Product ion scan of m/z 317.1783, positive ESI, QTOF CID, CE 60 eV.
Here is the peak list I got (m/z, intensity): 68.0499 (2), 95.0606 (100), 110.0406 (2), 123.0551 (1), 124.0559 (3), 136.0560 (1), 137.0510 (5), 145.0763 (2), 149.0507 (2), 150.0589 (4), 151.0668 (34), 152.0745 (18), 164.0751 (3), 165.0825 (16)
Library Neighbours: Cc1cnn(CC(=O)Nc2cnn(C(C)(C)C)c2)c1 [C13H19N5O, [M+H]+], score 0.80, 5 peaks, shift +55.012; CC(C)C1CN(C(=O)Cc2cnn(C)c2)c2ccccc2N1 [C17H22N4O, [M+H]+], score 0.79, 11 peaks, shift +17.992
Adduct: [M+H]+
Candidate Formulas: C15H26FN2O2P (-1.8 ppm), C17H21FN4O (+3.4 ppm), C9H25FN6O3S (+5.5 ppm), C14H25FN4OS (-7.2 ppm), C12H24N6O2S (+9.1 ppm); 24 CHNOPSFCl formulas within 10 ppm
Formula: C17H21FN4O
Rdbe: 9
Smiles: CCCN1CCN(C(=O)Cc2ccn(C)n2)c2cc(F)ccc21
